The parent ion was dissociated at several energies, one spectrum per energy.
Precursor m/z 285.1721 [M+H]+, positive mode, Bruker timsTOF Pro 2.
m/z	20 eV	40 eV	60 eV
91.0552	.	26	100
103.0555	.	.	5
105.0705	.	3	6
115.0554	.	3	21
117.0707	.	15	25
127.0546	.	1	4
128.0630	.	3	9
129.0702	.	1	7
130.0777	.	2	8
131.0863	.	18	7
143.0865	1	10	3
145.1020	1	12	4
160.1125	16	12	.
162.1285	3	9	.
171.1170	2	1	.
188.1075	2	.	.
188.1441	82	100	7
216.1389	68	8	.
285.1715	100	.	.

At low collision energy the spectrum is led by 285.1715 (C16H21N4O+); at high energy, 91.0552 (C7H7+) takes over.
Fragments	216.1389 C14H18NO+, 188.1441 C13H18N+, 160.1125 C11H14N+, 145.1020 C11H13+, 143.0865 C11H11+, 131.0863 C10H11+, 117.0707 C9H9+, 115.0554 C9H7+
Formula	C16H20N4O
Smiles	CC(C(=O)N1CCC(Cc2ccccc2)C1)n1cncn1
Name	1-(3-benzylpyrrolidin-1-yl)-2-(1H-1,2,4-triazol-1-yl)propan-1-one
